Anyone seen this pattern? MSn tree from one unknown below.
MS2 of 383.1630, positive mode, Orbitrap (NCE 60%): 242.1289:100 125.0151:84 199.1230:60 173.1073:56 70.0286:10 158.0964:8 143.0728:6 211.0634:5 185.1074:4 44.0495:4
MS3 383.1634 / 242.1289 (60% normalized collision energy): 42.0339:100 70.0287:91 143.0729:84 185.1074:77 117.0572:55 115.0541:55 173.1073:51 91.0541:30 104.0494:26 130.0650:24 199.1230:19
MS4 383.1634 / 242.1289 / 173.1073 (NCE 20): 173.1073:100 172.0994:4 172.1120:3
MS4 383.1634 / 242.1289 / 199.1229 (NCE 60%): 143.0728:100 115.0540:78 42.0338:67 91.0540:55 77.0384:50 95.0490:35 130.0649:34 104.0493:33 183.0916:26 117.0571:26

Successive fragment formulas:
C21H24ClN4O+, minus C7H8ClN gives C14H16N3O+, minus C3H3NO gives C11H13N2+
C21H24ClN4O+, minus C7H8ClN gives C14H16N3O+, minus CHNO gives C13H15N2+
How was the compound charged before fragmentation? [M+H]+. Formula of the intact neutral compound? C21H23ClN4O. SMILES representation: Cc1nn(CCNC(=O)NCc2ccc(Cl)cc2)c(C)c1-c1ccccc1.
